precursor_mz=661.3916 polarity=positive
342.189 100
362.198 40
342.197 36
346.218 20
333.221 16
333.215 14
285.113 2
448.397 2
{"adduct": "[2M+Na]+", "formula": "C16H25N5O2", "rdbe": "7", "instrument": "Bruker timsTOF Pro 2", "collision_energy": "20 eV", "ccs": "247.9"}
